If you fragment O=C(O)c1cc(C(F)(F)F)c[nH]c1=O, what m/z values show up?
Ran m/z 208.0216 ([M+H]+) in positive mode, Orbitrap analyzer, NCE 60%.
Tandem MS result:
57.0133:22 64.0180:12[C4H2N+] 77.0195:7 104.0305:5 105.0145:8 107.0101:90 114.0148:12[C5H2F2N+] 114.9988:9 132.0254:100 134.0211:58[C5H3F3N+] 142.0098:12[C6H2F2NO+] 160.0204:6[C6H4F2NO2+] 162.0160:9[C6H3F3NO+] 180.0268:51[C6H5F3NO2+] 208.0217:20[C7H5F3NO3+]
